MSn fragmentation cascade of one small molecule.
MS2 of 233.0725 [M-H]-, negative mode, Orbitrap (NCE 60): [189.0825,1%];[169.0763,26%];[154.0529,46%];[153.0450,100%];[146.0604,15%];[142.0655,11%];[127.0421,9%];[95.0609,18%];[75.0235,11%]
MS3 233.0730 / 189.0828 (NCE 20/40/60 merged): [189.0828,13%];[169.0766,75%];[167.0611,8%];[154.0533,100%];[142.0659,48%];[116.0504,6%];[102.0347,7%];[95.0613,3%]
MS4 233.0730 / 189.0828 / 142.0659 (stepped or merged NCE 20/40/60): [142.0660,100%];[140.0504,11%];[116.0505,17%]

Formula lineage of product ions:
C12H10FN2O2-, minus CO2 gives C11H10FN2-, minus CH2FN gives C10H8N-
1. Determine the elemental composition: C12H11FN2O2
2. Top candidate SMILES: c1cc(C(=O)O)cc(F)c1-n1nc(C)cc1C
